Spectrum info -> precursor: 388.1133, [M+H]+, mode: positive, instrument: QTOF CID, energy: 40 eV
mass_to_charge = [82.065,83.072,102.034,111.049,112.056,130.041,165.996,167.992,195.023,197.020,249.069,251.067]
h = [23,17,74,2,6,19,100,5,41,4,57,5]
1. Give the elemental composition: C19H18FN3O3S
2. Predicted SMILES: N#Cc1ccc(S(=O)(=O)N2CCC(C(=O)Nc3ccc(F)cc3)CC2)cc1
